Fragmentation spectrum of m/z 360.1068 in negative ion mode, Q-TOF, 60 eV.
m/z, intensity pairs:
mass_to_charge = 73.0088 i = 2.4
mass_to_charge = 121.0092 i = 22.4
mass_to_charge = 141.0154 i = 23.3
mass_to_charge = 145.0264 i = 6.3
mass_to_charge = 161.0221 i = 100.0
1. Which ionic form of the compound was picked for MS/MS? [M-H]-
2. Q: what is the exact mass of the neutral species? 361.1137
3. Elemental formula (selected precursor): C16H17F3NO5-
4. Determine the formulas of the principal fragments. 161.0221 C7H4F3O-; 145.0264 C7H4F3-; 141.0154 C7H3F2O-; 121.0092 C7H2FO-
5. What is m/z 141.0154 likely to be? C7H3F2O-
6. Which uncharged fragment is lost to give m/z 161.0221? C9H13NO4
7. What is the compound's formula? C16H18F3NO5
8. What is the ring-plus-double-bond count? 7
9. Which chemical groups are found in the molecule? carboxylic acid, amide, benzene ring, trifluoromethyl
10. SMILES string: O=C(O)CN(C(=O)COc1ccc(C(F)(F)F)cc1)C1CCOCC1
